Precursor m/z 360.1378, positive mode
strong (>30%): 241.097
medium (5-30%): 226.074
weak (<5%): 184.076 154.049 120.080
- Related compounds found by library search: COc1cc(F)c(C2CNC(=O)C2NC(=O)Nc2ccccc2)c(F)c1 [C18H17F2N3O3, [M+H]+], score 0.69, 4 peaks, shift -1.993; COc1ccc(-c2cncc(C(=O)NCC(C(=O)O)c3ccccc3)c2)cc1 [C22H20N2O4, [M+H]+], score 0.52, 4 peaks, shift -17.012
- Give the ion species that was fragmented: [M+H]+
- State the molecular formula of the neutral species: C18H21N3O3S
- Fragment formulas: 241.097 C14H13N2O2+; 226.074 C13H10N2O2+
- Can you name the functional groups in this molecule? amide; methoxy; benzene ring; pyridine
- Structural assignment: COc1cccnc1C(=O)Nc1cccc(CN=S2(=O)CCCC2)c1
- Instrument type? Orbitrap ID-X
- Collision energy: 30% (normalized)
